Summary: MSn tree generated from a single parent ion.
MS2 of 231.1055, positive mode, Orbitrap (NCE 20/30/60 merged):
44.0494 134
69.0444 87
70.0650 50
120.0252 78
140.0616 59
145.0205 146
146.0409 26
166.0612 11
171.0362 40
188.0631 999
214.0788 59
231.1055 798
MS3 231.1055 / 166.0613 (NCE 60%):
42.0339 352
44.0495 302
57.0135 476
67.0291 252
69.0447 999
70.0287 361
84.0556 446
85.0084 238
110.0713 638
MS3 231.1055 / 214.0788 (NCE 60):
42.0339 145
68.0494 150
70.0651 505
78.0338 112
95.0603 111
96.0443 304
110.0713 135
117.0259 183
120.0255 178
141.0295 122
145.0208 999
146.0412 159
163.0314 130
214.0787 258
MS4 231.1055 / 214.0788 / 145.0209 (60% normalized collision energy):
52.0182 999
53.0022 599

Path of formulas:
C9H13F2N4O+, minus H3N gives C9H10F2N3O+, minus C4H7N gives C5H3F2N2O+
Q: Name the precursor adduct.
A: [M+H]+
Q: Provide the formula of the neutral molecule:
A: C9H12F2N4O
Q: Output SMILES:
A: O=c1cc(C(F)F)[nH]c(N2CCNCC2)n1
